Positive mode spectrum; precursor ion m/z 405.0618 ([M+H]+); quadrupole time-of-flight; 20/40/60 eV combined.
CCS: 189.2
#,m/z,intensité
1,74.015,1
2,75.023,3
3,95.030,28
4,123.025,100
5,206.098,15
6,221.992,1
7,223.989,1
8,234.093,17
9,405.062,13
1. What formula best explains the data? C19H18BrFN2O2
2. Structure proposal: O=C(Nc1cccc(Br)c1)C1CCN(C(=O)c2ccc(F)cc2)CC1
